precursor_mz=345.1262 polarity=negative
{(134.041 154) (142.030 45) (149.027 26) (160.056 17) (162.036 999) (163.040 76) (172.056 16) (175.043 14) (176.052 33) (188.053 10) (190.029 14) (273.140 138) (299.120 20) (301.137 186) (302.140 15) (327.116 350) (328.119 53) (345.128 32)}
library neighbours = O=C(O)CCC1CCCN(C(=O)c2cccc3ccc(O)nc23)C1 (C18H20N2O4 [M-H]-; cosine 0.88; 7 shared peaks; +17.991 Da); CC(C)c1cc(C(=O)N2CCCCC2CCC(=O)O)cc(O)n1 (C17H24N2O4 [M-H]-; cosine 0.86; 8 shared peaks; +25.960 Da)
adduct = [M-H]-
formula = C18H19FN2O4
fragments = 327.116 C18H16FN2O3-, 301.137 C17H18FN2O2-, 162.036 C9H5FNO-
smiles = O=C(O)CCC1CCCN(C(=O)c2cc(=O)[nH]c3cc(F)ccc23)C1
instrument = Bruker timsTOF Pro 2
collision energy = 40 eV
ccs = 177.6
